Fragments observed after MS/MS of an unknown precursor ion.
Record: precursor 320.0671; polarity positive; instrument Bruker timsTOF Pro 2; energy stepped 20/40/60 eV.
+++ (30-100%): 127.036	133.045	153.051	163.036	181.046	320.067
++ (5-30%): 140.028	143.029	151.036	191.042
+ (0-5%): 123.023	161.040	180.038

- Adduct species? [M+H]+
- So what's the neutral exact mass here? 319.0591
- What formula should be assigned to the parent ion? C15H12F2N3OS+
- What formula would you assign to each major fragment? 191.042 C10H5F2N2+; 153.051 C9H7F2+; 151.036 C9H5F2+; 140.028 C5H6N3S+; 133.045 C9H6F+; 127.036 C7H5F2+
- Write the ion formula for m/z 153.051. C9H7F2+
- Loss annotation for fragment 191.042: C5H7NOS
- Which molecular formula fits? C15H11F2N3OS
- What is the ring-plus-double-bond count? 11
- Substructure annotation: benzene ring, thiazole, aryl fluoride
- Structure, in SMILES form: Cc1nc(-c2noc(C3CC3c3ccc(F)cc3F)n2)cs1
